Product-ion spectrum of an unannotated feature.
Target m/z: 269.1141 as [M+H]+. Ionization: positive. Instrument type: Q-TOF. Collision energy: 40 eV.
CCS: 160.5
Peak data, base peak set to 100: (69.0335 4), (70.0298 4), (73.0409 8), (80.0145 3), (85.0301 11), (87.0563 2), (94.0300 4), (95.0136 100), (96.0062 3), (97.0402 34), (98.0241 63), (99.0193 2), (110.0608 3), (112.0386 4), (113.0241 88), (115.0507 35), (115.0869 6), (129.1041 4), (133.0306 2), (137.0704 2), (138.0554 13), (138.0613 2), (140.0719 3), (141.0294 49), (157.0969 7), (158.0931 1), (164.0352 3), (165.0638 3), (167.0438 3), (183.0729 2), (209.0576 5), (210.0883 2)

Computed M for [M+H]+: 269.1141 - 1.0073 = 268.1068
23 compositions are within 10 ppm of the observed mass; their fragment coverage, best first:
C12H16N2O5 +3.4 ppm, 99%
C10H13FN6O2 -5.9 ppm, 79%
C12H17ClN4O -8.4 ppm, 74%
C10H18F2N2O2S +4.2 ppm, 73%
C11H17N4O2P -7.8 ppm, 69%
The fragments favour C12H16N2O5 (+3.4 ppm; RDBE 6).
Top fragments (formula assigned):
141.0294 C5H5N2O3+, loss of C7H12O2
138.0554 C7H8NO2+, loss of C5H9NO3
115.0507 C4H7N2O2+, loss of C8H10O3
113.0241 C5H5O3+, loss of C7H12N2O2
98.0241 C4H4NO2+, loss of C8H13NO3
97.0402 C4H5N2O+, loss of C8H12O4
95.0136 C5H3O2+, loss of C7H14N2O3
Structural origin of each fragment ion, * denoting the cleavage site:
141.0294 *C(=O)NC1CC(=O)N(*)C1=O
138.0554 *C1CC(=O)N(C(C)C)C1=O
115.0507 *NC1CC(=O)N(*)C1=O
113.0241 *C(=O)C1(C(=O)O)CC1
We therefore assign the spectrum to CC(C)N1C(=O)CC(NC(=O)C2(C(=O)O)CC2)C1=O, a compound of formula C12H16N2O5.
